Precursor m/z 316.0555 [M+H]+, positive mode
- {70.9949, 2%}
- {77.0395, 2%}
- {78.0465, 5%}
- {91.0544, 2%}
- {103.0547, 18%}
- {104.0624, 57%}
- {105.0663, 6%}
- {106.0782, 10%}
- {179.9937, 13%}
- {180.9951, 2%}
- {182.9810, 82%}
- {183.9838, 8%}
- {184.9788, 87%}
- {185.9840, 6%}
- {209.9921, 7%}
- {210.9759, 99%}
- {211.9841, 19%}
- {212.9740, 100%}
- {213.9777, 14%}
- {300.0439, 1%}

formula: C13H18BrNO3
rdbe: 5
smiles: Cc1cc(C(=O)NC(C)(CO)CO)c(C)cc1Br
instrument: Bruker timsTOF Pro 2
collision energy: 40 eV
ccs: 166.0
